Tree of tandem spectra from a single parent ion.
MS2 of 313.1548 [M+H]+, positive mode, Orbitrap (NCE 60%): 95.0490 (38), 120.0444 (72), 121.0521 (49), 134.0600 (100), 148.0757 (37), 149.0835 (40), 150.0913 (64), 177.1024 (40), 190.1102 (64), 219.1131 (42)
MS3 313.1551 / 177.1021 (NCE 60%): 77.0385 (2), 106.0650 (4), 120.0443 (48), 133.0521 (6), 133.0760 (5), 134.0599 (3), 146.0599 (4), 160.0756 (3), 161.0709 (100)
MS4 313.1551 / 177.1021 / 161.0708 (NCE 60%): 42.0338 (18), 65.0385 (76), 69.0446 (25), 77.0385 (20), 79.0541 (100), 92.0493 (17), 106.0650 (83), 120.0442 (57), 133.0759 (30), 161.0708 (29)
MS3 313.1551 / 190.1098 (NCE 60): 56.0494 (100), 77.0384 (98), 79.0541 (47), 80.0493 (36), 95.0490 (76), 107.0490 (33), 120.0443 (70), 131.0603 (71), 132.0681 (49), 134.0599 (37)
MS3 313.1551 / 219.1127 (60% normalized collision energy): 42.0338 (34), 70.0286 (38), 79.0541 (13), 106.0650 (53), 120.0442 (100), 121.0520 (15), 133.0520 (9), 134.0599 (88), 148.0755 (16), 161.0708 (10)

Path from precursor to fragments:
C18H21N2O3+, minus C8H8O2 gives C10H13N2O+, minus CH4 gives C9H9N2O+
C18H21N2O3+, minus C7H7O2 gives C11H14N2O+
C18H21N2O3+, minus C6H6O gives C12H15N2O2+
1. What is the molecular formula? C18H20N2O3
2. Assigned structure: COc1ccccc1N1CCN(C(=O)Oc2ccccc2)CC1
